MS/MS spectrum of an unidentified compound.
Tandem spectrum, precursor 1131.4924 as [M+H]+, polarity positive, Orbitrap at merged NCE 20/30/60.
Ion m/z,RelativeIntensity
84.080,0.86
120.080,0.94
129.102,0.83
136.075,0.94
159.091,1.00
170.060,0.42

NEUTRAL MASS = 1130.4830
PRECURSOR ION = C57H71N12O9S2+
FRAGMENTS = 159.091 C10H11N2+; 136.075 C8H10NO+; 120.080 C8H10N+
DIAGNOSTIC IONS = 159.091 = tryptophan immonium; 136.075 = tyrosine immonium; 120.080 = phenylalanine immonium
FORMULA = C57H70N12O9S2
RDBE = 29
CLASS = Organic acids and derivatives > Carboxylic acids and derivatives > Amino acids, peptides, and analogues
GROUPS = amide; lactam; phenol; primary amine; benzene ring; indole
SMILES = CC(C)C1NC(=O)C(CCCCN)NC(=O)C(Cc2c[nH]c3ccccc23)NC(=O)C(Cc2ccc(O)cc2)NC(=O)C(NC(=O)C(N)Cc2ccccc2)CSSCC(C(=O)NC(Cc2c[nH]c3ccccc23)C(N)=O)NC1=O
NAME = Vapreotide
